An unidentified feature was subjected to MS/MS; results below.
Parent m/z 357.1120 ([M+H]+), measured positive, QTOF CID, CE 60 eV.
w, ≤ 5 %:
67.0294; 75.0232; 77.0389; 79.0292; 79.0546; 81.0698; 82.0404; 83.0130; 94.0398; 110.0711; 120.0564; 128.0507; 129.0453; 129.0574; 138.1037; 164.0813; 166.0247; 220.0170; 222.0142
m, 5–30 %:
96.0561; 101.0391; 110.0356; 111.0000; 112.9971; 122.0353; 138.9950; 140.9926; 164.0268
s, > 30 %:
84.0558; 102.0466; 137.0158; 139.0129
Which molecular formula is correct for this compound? C18H17ClN4O2
What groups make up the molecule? amide, benzene ring, pyrazole, aryl chloride
Structure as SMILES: O=C(Cc1coc(-c2ccc(Cl)cc2)n1)Nc1ccnn1CC1CC1
